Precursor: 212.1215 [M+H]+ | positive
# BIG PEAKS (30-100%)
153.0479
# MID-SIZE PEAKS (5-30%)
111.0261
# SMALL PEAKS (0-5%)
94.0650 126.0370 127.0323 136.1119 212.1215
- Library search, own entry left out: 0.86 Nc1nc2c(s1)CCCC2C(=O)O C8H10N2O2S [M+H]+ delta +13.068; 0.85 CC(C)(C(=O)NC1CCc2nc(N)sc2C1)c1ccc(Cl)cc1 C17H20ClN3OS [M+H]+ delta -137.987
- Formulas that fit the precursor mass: C10H17N3S (-0.5 ppm), C9H19ClFNO (+1.4 ppm), C8H19FNO2P (+2.3 ppm), C7H15F2N3O2 (+4.7 ppm)
- Predicted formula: C10H17N3S
- Which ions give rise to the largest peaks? 153.0479 C7H9N2S+
- Likely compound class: Organonitrogen compounds / Amines
- Groups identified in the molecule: secondary amine, thiazole
- Structure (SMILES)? CCCNC1CCc2nc(N)sc2C1
- Instrument: Orbitrap ID-X
- Collision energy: 30% (normalized)
